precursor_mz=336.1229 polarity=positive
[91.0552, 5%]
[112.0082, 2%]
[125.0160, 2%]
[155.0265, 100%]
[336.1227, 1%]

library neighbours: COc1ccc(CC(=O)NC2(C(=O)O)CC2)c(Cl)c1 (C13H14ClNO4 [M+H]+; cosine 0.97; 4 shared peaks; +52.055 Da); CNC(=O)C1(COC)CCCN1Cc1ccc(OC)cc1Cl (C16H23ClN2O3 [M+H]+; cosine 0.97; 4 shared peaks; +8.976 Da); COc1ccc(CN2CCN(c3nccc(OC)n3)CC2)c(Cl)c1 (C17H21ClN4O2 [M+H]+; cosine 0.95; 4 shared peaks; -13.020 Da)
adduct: [M+H]+
formula: C15H18ClN5O2
diagnostic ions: 91.0552 = benzyl/tropylium
smiles: C(c1ccc(OC)cc1Cl)N1CCC(n2cc(C(N)=O)nn2)C1
instrument: Bruker timsTOF Pro 2
collision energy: stepped 20/40/60 eV
ccs: 181.5
